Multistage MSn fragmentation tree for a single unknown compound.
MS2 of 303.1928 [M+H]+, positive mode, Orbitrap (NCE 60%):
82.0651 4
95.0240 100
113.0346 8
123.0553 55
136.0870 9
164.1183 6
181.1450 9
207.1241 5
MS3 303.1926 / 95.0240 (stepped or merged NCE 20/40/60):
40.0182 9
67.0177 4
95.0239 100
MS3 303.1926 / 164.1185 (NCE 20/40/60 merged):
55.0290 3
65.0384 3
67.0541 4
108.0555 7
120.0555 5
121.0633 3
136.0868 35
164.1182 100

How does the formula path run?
C15H23N6O+, minus C11H20N4 gives C4H3N2O+
C15H23N6O+, minus C6H9N3O gives C9H14N3+
Which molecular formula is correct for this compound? C15H22N6O. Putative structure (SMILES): CCn1cnnc1C1CCN(C(=O)c2ccnn2CC)CC1. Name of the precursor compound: 1-(1-ETHYL-1H-PYRAZOLE-5-CARBONYL)-4-(4-ETHYL-4H-1,2,4-TRIAZOL-3-YL)PIPERIDINE.
